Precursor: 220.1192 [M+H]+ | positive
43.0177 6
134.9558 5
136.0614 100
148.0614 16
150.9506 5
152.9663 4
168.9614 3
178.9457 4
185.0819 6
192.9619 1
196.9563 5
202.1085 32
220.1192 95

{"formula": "C10H13N5O", "diagnostic_ions": "136.0614 = protonated adenine", "np_class": "Alkaloids; Pseudoalkaloids", "smiles": "CC(=CCNc1ncnc2nc[nH]c12)CO", "name": "trans-Zeatin", "reported_from": "Zea mays, Solanum lycopersicum, Arabidopsis thaliana, Agrobacterium tumefaciens, among others", "instrument": "Orbitrap ID-X", "collision_energy": "NCE 20"}
